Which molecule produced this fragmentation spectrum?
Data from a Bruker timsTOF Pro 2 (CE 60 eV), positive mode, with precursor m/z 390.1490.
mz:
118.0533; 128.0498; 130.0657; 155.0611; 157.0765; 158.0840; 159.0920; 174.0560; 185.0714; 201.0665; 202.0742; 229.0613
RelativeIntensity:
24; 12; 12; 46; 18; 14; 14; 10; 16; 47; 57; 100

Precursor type [M+H]+; M(neutral) = 390.1490 - 1.0073 = 389.1417 Da.
Got 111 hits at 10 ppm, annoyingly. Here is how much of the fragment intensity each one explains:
C18H21FN5O2P +0.1 ppm, 100%
C17H17F2N7O2 +1.4 ppm, 100%
C19H23N3O4S +2.0 ppm, 100%
C17H28NO5PS -2.2 ppm, 100%
C17H25FNO6P +3.5 ppm, 100%
The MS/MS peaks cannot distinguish C19H23N3O4S from C17H17F2N7O2. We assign C19H23N3O4S (+2.0 ppm error, RDBE 10).
The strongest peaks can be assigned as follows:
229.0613 C12H9N2O3+, loss of C7H15NOS
202.0742 C11H10N2O2+, loss of C8H14NO2S
201.0665 C11H9N2O2+, loss of C8H15NO2S
185.0714 C11H9N2O+, loss of C8H15NO3S
159.0920 C10H11N2+, loss of C9H13NO4S
158.0840 C10H10N2+, loss of C9H14NO4S
157.0765 C10H9N2+, loss of C9H15NO4S
155.0611 C10H7N2+, loss of C9H17NO4S
Observed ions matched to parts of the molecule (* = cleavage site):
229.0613 *C(=O)c1ccc(-n2ncc(C(=O)O)c2C)cc1
202.0742 *c1ccc(-n2ncc(C(=O)O)c2C)cc1
201.0665 *c1ccc(-n2ncc(C(=O)O)c2C)cc1
159.0920 *c1ccc(-n2ncc(*)c2C)cc1
Answer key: 5-methyl-1-[4-({[4-(methylsulfanyl)oxan-4-yl]methyl}carbamoyl)phenyl]-1H-pyrazole-4-carboxylic acid (C19H23N3O4S); SMILES CSC1(CNC(=O)c2ccc(-n3ncc(C(=O)O)c3C)cc2)CCOCC1
